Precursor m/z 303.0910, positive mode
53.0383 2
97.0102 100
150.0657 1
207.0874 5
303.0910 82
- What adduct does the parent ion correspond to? [M+H]+
- Identify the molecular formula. C14H14N4O2S
- Composition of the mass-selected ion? C14H15N4O2S+
- Formula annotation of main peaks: 207.0874 C9H11N4O2+, 97.0102 C5H5S+
- Does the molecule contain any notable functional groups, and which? pyridine, thiophene, pyrimidine
- What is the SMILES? Cn1c(=O)c2c(NCc3cccs3)ccnc2n(C)c1=O
- Which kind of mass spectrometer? Orbitrap ID-X
- Which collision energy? merged NCE 20/45/60
